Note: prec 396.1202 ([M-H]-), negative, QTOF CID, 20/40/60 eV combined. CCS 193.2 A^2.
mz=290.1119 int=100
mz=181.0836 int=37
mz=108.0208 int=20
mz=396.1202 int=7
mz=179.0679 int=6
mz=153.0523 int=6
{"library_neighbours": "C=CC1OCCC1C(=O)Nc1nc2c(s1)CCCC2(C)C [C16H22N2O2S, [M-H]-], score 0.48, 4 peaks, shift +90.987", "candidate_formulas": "C18H21F2N3O3S (+0.8 ppm), C13H16FN9O5 (+4.1 ppm), C16H18F3N7S (-5.5 ppm); 142 CHNOPSFCl formulas within 10 ppm", "formula": "C18H21F2N3O3S", "groups": "amide, sulfone, benzene ring, pyrazole, aryl fluoride", "smiles": "CS(=O)(=O)CCn1ccc(NC(=O)C2(c3cc(F)cc(F)c3)CCCC2)n1"}
